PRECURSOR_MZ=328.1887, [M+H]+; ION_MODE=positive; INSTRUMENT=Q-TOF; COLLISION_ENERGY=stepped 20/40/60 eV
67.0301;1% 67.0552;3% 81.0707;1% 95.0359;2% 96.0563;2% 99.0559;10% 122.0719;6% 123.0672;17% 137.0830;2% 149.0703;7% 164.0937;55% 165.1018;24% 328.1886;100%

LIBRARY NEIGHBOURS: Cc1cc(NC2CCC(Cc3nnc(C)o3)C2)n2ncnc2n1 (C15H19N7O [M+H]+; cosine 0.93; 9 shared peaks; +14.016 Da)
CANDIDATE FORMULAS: C13H30FN3OS2 (0.0 ppm), C13H22FN7O2 (-1.5 ppm), C16H21N7O (+2.0 ppm), C15H25N3O5 (+6.1 ppm), C11H27FN5O3P (-6.5 ppm); 31 CHNOPSFCl formulas within 10 ppm
FORMULA: C16H21N7O
FRAGMENTS: 165.1018 C9H13N2O+, 164.0937 C7H10N5+, 149.0703 C8H9N2O+, 122.0719 C6H8N3+, 99.0559 C4H7N2O+
SMILES: CCc1cc(NC2CCC(Cc3nnc(C)o3)C2)n2ncnc2n1
